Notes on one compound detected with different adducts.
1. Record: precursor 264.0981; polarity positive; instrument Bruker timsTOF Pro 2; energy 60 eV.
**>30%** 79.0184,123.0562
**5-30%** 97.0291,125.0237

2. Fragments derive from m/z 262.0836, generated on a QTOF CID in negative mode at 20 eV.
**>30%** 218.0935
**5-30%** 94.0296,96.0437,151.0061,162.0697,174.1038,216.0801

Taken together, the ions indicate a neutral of 263.0908 from 264.0981 as [M+H]+, 263.0909 from 262.0836 as [M-H]-.
FORMULA	C12H13N3O4
FRAGMENTS	from the [M+H]+ precursor, 125.0237 C6H5O3+, 123.0562 C6H7N2O+, 97.0291 C5H5O2+, 79.0184 C5H3O+
SMILES	c1(C(=O)NCc2ccc(C(=O)O)o2)cc(C)n(C)n1
NAME	5-{[(1,5-dimethyl-1H-pyrazol-3-yl)formamido]methyl}furan-2-carboxylic acid
